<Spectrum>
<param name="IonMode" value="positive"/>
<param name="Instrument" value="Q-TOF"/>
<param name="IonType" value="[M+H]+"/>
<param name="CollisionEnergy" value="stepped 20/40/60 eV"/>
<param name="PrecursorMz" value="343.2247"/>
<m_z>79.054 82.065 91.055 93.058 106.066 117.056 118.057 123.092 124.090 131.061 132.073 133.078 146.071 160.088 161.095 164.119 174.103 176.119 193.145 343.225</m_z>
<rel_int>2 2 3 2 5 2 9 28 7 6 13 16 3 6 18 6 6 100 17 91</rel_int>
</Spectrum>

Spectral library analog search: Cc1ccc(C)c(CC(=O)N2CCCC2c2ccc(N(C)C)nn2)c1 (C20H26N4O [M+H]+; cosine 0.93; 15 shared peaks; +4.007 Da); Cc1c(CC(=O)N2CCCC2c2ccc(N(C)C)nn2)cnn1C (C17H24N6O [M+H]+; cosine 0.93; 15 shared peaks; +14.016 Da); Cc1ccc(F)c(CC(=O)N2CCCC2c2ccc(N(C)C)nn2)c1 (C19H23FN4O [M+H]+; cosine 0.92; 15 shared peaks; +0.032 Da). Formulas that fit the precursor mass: C18H26N6O (+1.8 ppm), C18H34N2S2 (+3.2 ppm), C17H33F3OS (-8.8 ppm); 26 CHNOPSFCl formulas within 10 ppm. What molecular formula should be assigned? C18H26N6O. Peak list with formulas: 193.145 C10H17N4+, 176.119 C10H14N3+, 133.078 C8H9N2+, 131.061 C8H7N2+, 123.092 C7H11N2+. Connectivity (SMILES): CN(C)c1ccc(C2CCCN2C(=O)Cc2c(C)nn(C)c2C)nn1.
